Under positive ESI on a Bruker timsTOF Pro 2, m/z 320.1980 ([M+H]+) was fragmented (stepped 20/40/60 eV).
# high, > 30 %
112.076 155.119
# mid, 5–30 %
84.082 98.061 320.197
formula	C17H25N3O3
smiles	COc1cccc(NC(=O)CCN(C)C2CCC(=O)N(C)C2)c1
